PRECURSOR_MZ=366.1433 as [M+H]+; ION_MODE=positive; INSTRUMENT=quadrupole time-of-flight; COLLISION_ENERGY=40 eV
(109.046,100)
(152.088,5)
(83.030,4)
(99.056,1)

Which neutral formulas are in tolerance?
C13H24N3O7P (+2.3 ppm), C18H18F3N3O2 (+2.5 ppm), C11H15F4N9O (+6.7 ppm), C10H26ClFN5O4P (-9.5 ppm); 90 CHNOPSFCl formulas within 10 ppm
Which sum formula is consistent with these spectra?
C18H18F3N3O2
Anyone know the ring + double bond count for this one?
10
Predicted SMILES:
CN(CC(=O)NCC(=O)Nc1ccc(F)c(F)c1)Cc1ccc(F)cc1
